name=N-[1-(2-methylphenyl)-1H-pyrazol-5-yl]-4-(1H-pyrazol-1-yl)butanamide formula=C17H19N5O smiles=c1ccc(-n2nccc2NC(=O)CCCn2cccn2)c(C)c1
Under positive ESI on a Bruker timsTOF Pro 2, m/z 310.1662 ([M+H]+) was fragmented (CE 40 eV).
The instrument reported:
|m/e|height %|assignment|
|---|---|---|
|137.072|100|C7H9N2O+|
|109.076|53|C6H9N2+|
|242.129|51|C14H16N3O+|
|174.103|50|C10H12N3+|
|157.017|43||
|200.082|37|C11H10N3O+|
|224.119|28|C14H14N3+|
|69.034|27|C4H5O+|
Ion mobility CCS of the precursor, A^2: 167.0
